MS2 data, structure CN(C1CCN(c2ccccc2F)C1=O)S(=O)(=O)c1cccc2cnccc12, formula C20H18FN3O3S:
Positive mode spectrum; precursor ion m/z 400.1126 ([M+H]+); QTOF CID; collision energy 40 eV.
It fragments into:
+++ (30-100%) at m/z 124.0563 [C7H7FN+], 128.0501, 129.0577 [C9H7N+], 130.0653 [C9H8N+], 146.0607, 179.0748.
++ (5-30%) at m/z 207.0934 [C11H12FN2O+], 400.1123 [C20H19FN3O3S+].
